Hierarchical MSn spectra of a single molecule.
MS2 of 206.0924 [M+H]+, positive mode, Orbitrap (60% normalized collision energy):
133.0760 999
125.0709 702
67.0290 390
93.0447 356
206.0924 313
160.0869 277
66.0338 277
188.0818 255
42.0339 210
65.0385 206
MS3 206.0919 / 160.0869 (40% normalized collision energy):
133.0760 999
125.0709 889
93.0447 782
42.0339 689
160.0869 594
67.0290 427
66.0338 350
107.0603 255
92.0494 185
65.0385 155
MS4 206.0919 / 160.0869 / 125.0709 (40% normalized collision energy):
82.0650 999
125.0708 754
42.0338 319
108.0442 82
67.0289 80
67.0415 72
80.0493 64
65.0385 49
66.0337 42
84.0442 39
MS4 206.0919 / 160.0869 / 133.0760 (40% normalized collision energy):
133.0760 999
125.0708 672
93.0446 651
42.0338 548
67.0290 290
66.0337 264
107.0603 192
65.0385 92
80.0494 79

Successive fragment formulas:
C10H12N3O2+, minus CH2O2 gives C9H10N3+, minus CHN gives C8H9N2+
- From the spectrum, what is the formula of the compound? C10H11N3O2
- Structure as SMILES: Cc1cc(C)n2nc(C)c(C(=O)O)c2n1
